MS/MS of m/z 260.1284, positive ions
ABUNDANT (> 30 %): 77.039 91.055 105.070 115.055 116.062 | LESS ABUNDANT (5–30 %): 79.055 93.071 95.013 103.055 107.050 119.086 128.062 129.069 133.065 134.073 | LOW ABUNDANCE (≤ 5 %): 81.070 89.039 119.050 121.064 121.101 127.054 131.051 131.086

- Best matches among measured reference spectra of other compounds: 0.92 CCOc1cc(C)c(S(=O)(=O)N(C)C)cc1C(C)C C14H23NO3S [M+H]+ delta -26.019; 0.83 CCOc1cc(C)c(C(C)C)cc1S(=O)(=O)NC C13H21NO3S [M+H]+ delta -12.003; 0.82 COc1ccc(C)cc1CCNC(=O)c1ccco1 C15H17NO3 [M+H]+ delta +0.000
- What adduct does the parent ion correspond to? [M+H]+
- So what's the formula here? C15H17NO3
- Report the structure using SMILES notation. Cc1cc(CCNC(=O)c2ccco2)cc(C)c1O
- Compound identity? N-[2-(4-hydroxy-3,5-dimethylphenyl)ethyl]furan-2-carboxamide
- Instrument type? Bruker timsTOF Pro 2
- CE: 60 eV
- CCS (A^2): 157.9
